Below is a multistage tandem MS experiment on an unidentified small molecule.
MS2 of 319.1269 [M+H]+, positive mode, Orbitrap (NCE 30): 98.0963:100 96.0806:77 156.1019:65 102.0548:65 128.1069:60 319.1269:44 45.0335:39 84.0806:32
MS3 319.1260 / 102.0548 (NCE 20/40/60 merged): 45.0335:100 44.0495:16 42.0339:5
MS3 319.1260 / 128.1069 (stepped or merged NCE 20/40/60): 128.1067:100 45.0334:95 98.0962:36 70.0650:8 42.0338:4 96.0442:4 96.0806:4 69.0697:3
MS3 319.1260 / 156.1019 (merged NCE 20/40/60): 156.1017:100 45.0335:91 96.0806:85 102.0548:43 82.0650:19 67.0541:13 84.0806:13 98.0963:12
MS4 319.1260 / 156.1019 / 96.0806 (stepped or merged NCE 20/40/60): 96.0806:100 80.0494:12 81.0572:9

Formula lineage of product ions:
C14H18F3N2O3+, minus C10H10F3NO gives C4H8NO2+
C14H18F3N2O3+, minus C7H4F3NO2 gives C7H14NO+
C14H18F3N2O3+, minus C6H4F3NO gives C8H14NO2+, minus C2H4O2 gives C6H10N+
Formula	C14H17F3N2O3
Smiles	COCC(=O)N1CCC(COc2cccc(C(F)(F)F)n2)C1
